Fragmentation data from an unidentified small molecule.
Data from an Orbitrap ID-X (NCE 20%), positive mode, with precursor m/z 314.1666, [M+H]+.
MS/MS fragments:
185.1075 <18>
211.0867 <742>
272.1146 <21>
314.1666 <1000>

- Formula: C18H20FN3O
- Molecular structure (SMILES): Cc1cc(NC(=O)NC2CC(C)(F)C2)ccc1-c1ccncc1
